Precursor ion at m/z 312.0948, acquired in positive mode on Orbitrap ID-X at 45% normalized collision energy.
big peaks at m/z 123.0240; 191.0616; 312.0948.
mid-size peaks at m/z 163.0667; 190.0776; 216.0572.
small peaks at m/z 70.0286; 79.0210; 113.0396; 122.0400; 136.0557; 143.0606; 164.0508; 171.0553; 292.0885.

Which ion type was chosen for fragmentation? [M+H]+
Elemental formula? C17H11F2N3O
Give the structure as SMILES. O=C(Nc1cnc(-c2ccc(F)cc2)nc1)c1ccc(F)cc1
Molecule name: 4-fluoro-N-[2-(4-fluorophenyl)pyrimidin-5-yl]benzamide
